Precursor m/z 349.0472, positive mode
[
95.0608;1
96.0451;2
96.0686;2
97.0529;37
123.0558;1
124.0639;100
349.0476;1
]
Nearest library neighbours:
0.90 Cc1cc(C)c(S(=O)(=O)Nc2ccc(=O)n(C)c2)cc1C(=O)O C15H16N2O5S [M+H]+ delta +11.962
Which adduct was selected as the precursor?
[M+H]+
What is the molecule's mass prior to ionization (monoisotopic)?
348.0392
Which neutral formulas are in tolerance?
C15H15ClF2O3S (+0.2 ppm), C13H11F3N2O4S (+2.2 ppm), C9H14ClFN2O9 (+7.9 ppm), C19H9FN2O2S (+8.8 ppm); 141 CHNOPSFCl formulas within 10 ppm
From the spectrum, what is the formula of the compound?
C13H11F3N2O4S
Parent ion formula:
C13H12F3N2O4S+
Inferred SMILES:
Cn1cc(NS(=O)(=O)c2ccc(OC(F)(F)F)cc2)ccc1=O
Instrument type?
Bruker timsTOF Pro 2
Which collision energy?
40 eV
CCS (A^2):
178.3
